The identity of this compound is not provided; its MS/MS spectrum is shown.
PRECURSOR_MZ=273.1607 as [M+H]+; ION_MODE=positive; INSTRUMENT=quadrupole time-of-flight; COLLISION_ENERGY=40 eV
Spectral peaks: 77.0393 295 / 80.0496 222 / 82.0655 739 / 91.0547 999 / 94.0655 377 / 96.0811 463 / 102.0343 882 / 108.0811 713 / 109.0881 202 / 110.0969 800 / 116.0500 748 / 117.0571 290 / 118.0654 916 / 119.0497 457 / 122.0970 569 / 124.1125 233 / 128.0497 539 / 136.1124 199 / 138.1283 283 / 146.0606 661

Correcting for [M+H]+, the parent compound comes out at 273.1607 - 1.0073 = 272.1534 Da.
Filtering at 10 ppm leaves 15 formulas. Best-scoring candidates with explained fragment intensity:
C9H20N8S +1.0 ppm, 69%
C16H20N2O2 +3.5 ppm, 100%
C9H17FN8O +9.1 ppm, 73%
C11H18F2N6 -9.8 ppm, 69%
Fragment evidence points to C16H20N2O2; deviation +3.5 ppm, 8 rings plus double bonds.
Can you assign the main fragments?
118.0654 C8H8N+, loss of C8H13NO2
116.0500 C8H6N+, loss of C8H15NO2
110.0969 C7H12N+, loss of C9H9NO2
108.0811 C7H10N+, loss of C9H11NO2
102.0343 C7H4N+, loss of C9H17NO2
91.0547 C7H7+, loss of C9H14N2O2
82.0655 C5H8N+, loss of C11H13NO2
Output: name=4-{2-[(2-cyclopropyloxolan-3-yl)amino]ethoxy}benzonitrile; formula=C16H20N2O2; smiles=N#Cc1ccc(OCCNC2CCOC2C2CC2)cc1
